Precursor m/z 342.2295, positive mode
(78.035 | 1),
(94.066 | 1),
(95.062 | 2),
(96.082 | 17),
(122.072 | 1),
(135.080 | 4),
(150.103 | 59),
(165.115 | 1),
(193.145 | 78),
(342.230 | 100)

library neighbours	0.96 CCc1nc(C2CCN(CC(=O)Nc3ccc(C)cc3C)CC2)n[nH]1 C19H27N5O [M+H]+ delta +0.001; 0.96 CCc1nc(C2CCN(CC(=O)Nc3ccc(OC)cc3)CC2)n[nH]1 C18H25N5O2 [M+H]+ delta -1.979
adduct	[M+H]+
neutral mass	341.2216
candidate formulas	C11H29ClFN9 (+1.1 ppm), C19H27N5O (+1.9 ppm), C15H32FNO6 (+2.5 ppm), C19H32FNOS (+9.8 ppm); 18 CHNOPSFCl formulas within 10 ppm
formula	C19H27N5O
precursor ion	C19H28N5O+
groups	amide; tertiary amine; benzene ring; piperidine
smiles	CCc1nc(C2CCN(CC(=O)Nc3cccc(C)c3C)CC2)n[nH]1
name	N-(2,3-dimethylphenyl)-2-[4-(5-ethyl-1H-1,2,4-triazol-3-yl)piperidin-1-yl]acetamide
instrument	Bruker timsTOF Pro 2
collision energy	stepped 20/40/60 eV
ccs	188.8
